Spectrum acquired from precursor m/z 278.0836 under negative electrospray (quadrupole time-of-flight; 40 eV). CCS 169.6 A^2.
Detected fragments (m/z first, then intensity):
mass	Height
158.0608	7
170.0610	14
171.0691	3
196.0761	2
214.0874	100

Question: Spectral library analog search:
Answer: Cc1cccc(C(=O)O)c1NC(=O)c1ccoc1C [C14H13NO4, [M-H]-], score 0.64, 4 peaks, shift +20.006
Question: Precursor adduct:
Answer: [M-H]-
Question: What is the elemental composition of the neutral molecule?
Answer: C14H14FNO4
Question: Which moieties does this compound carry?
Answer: carboxylic acid; amide; benzene ring; aryl fluoride
Question: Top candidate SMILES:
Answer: O=C(O)c1ccc(NC(=O)C2CC3CCC2O3)c(F)c1
Question: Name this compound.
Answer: 3-fluoro-4-{7-oxabicyclo[2.2.1]heptane-2-amido}benzoic acid
